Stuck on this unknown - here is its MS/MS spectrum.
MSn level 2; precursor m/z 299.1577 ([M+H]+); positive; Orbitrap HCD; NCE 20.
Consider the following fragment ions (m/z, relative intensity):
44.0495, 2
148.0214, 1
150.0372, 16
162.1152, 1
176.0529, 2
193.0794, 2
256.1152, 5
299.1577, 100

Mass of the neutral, [M+H]+ basis: 299.1577 - 1.0073 = 298.1504 Da
Mass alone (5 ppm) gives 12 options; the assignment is C18H22N2S, error +0.2 ppm, RDBE 9.
With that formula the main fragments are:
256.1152 C16H18NS+, loss of C2H5N
150.0372 C8H8NS+, loss of C10H15N
Classification: Diazinanes / Piperazines
The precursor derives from Vortioxetine (C18H22N2S), SMILES Cc1ccc(Sc2ccccc2N2CCNCC2)c(C)c1.
